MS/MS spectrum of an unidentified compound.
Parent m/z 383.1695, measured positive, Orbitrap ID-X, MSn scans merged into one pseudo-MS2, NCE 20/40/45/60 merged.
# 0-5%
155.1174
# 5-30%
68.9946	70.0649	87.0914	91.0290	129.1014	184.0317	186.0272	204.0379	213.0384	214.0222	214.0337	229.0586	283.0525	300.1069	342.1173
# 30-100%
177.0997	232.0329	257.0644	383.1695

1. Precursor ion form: [M+Na]+
2. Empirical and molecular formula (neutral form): C18H24N4O4
3. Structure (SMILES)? NC(=O)COc1cccc(CNC(=O)N2CCCC2C(=O)NC2CC2)c1
